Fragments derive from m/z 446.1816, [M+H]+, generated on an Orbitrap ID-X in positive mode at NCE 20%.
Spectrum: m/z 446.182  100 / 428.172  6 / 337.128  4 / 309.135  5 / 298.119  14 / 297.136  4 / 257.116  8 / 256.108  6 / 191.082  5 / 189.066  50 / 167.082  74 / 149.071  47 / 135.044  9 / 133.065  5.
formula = C24H23N5O4
name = N-(4-{[5-(4-methoxyphenyl)-1,3,4-oxadiazol-2-yl]methoxy}phenyl)-4,5,6,7-tetrahydro-1H-indazole-3-carboxamide
smiles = C(=O)(Nc1ccc(OCc2nnc(-c3ccc(OC)cc3)o2)cc1)c1n[nH]c2c1CCCC2
